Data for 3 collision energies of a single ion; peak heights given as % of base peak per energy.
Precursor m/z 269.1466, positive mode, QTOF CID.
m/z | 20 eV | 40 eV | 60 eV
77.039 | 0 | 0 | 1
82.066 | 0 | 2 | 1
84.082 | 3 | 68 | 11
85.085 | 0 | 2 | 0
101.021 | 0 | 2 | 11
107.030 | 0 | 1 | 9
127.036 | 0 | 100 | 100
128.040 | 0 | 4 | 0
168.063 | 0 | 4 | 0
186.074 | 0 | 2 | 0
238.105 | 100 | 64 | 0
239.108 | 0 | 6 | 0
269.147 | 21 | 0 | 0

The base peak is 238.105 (C13H14F2NO+) when the collision energy is low and 127.036 (C7H5F2+) when it is high.
{"adduct": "[M+H]+", "formula": "C14H18F2N2O", "smiles": "C1(CNC)CCCN1C(=O)Cc1cc(F)ccc1F"}
